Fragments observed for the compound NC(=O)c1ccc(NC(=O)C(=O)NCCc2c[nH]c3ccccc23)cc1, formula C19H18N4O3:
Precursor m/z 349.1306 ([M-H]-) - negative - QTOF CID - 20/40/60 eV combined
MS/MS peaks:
349.131:53% [C19H17N4O3-]
278.130:15% [C17H16N3O-]
206.057:10% [C9H8N3O3-]
185.072:5% [C11H9N2O-]
135.056:100% [C7H7N2O-]
117.046:19% [C7H5N2-]
92.051:49% [C6H6N-]
